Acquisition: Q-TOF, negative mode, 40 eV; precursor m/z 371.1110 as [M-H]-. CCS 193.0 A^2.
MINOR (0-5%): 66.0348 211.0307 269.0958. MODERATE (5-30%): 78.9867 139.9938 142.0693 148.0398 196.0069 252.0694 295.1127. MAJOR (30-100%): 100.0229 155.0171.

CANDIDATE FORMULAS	C16H22ClFN4OS (-1.1 ppm), C16H28Cl2FO2P (-1.4 ppm), C16H24N2O4S2 (+1.4 ppm), C15H27Cl2FN2OS (-6.0 ppm); 124 CHNOPSFCl formulas within 10 ppm
FORMULA	C16H24N2O4S2
SMILES	CC(C)(CNC(=O)c1ccc(S(C)(=O)=O)cc1)N1CCS(=O)CC1
